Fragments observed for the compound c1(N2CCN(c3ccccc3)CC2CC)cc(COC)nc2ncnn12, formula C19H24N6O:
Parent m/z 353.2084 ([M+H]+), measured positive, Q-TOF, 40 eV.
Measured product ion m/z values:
MZ	Rel. Int.
206.1049	100
120.0815	41
174.1287	39
145.0892	36
174.0786	36
353.2104	20
132.0816	20
121.0517	18
175.0862	18
192.0887	17
147.0928	14
144.0816	14
104.0502	10
118.0657	9
163.0861	8
180.0891	8
234.1355	7
147.0673	7
106.0657	6
133.0516	5
